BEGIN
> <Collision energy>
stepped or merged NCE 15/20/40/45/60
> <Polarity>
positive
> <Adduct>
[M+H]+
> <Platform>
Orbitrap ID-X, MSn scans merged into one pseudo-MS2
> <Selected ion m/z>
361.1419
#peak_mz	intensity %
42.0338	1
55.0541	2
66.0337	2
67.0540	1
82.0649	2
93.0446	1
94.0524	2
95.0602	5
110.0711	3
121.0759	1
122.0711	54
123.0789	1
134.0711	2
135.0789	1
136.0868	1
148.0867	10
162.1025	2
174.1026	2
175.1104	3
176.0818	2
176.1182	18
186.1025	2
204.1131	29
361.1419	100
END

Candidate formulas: C16H17FN6O3 (0.0 ppm), C18H21ClN4O2 (-1.9 ppm), C10H18FN10O2P (+2.9 ppm), C13H24ClF3N4S (-4.5 ppm), C11H26ClN4O5P (+4.7 ppm); 48 CHNOPSFCl formulas within 5 ppm
Assigned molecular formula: C18H21ClN4O2
Precursor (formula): C18H22ClN4O2+
Fragment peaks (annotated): 204.1131 C11H14N3O+; 176.1182 C10H14N3+; 148.0867 C8H10N3+; 122.0711 C6H8N3+; 95.0602 C5H7N2+
Best-matching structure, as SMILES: N1(c2ccc(C)nn2)CCC(C(=O)Nc2cc(Cl)ccc2OC)CC1
